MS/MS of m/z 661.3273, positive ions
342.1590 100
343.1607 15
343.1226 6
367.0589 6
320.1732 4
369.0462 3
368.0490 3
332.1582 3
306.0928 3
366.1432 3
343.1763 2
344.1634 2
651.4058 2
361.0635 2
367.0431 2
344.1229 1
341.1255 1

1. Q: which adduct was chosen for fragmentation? [2M+Na]+
2. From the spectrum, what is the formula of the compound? C17H22FN3O2
3. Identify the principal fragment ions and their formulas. 342.1590 C17H22FN3NaO2+
4. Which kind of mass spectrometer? Bruker timsTOF Pro 2
5. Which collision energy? 20 eV
6. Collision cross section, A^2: 243.0
